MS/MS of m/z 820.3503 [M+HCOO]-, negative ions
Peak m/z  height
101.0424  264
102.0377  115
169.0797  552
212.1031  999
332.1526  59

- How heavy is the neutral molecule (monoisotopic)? 775.3550
- Proposed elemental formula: C40H53N7O5S2
- Assign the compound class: Amino acids, peptides, and analogues
- Propose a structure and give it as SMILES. CC(C)c1nc(CN(C)C(=O)NC(CCN2CCOCC2)C(=O)NC(CCC(Cc2ccccc2)NC(=O)OCc2cncs2)Cc2ccccc2)cs1
- Which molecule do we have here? Cobicistat
- MS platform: Orbitrap ID-X
- Which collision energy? NCE 60%
